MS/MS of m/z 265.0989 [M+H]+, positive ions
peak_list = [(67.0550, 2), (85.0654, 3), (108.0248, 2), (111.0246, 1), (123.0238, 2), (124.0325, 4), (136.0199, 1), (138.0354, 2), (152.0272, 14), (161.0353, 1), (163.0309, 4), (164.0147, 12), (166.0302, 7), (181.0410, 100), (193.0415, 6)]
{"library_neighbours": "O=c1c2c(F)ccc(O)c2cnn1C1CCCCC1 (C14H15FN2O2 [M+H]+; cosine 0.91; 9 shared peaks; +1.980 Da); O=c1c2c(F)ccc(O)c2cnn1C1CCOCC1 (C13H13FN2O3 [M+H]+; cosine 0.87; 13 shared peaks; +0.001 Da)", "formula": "C13H13FN2O3", "fragments": "193.0415 C9H6FN2O2+; 181.0410 C8H6FN2O2+; 164.0147 C8H3FNO2+; 163.0309 C8H4FN2O+", "smiles": "O=c1c2c(F)ccc(O)c2cnn1C1CCCOC1", "name": "8-fluoro-5-hydroxy-2-(oxan-3-yl)-1,2-dihydrophthalazin-1-one", "instrument": "Bruker timsTOF Pro 2", "collision_energy": "40 eV", "ccs": "152.9"}
